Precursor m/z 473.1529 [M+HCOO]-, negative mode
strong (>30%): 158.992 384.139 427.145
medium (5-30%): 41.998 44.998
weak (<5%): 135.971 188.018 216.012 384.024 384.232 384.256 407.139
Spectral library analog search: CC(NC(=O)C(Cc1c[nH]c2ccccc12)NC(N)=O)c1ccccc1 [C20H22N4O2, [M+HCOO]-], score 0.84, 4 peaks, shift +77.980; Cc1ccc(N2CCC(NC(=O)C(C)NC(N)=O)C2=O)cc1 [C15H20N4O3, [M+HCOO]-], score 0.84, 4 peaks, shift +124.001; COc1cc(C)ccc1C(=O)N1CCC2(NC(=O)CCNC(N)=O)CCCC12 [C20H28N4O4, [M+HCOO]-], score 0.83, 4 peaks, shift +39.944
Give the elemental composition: C18H25FN4O5S
Which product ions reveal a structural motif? 41.998 = cyanate
Tentative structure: NC(=O)N1CCCC(CNC(=O)C2CC(O)CN2S(=O)(=O)c2ccc(F)cc2)C1
MS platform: Orbitrap ID-X
Collision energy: NCE 20%
